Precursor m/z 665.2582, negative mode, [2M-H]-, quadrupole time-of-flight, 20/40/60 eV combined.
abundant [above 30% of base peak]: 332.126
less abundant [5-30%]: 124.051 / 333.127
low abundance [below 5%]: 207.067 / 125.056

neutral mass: 333.1325
formula: C16H19N3O5
fragments: 332.126 C16H18N3O5-, 124.051 C5H6N3O-
rdbe: 9
groups: carboxylic acid, amide, methoxy, benzene ring, pyrazole
smiles: COc1ccc(C(CC(=O)O)NC(=O)c2ccnn2C)cc1OC
